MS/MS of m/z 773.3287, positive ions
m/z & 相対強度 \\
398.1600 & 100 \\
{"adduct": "[2M+Na]+", "formula": "C21H21N5O2", "instrument": "Bruker timsTOF Pro 2", "collision_energy": "40 eV", "ccs": "256.4"}
